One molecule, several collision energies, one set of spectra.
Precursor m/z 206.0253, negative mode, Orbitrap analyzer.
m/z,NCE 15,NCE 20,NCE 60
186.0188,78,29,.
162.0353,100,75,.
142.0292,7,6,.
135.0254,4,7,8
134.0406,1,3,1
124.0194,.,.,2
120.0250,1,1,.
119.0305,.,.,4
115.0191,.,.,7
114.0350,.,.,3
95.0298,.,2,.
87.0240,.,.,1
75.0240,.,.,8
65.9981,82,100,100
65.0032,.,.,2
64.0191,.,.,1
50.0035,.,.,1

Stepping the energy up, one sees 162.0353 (C9H5FNO-) lose its lead to 65.9981 (C3NO-).
What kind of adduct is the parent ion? [M-H]-. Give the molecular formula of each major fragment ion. 186.0188 C10H4NO3-, 162.0353 C9H5FNO-, 65.9981 C3NO-. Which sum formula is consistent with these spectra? C10H6FNO3. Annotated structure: O=C(O)c1cnoc1-c1ccccc1F. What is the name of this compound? 5-(2-fluorophenyl)-1,2-oxazole-4-carboxylic acid.
